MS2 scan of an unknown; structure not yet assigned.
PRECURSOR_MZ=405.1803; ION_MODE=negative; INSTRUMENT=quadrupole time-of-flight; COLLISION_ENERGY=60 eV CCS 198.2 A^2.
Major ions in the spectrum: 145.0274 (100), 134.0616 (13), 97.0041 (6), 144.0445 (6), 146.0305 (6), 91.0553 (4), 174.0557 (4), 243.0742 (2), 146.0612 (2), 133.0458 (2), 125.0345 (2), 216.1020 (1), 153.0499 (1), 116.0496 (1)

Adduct [M-H]- -> M = 405.1803 + 1.0073 = 406.1876 Da
117 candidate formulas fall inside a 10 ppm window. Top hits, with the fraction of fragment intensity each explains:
C17H23FN8O3 -0.3 ppm, 99%
C22H25F3N2O2 +1.9 ppm, 100%
C20H22N8O2 +2.5 ppm, 98%
C22H25F3N2O2 (+1.9 ppm, RDBE 10) gives the best fit to the product ions.
Interpretation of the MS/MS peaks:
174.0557 C10H8NO2-, loss of C12H16F3N
145.0274 C7H4F3-, loss of C15H20N2O2
144.0445 C9H6NO-, loss of C13H18F3NO
134.0616 C8H8NO-, loss of C14H16F3NO
91.0553 C7H7-, loss of C15H17F3N2O2
Our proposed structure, Cc1ccccc1C(=O)NC(C(=O)NC(C)c1ccc(C(F)(F)F)cc1)C(C)C, matches the formula C22H25F3N2O2.
Note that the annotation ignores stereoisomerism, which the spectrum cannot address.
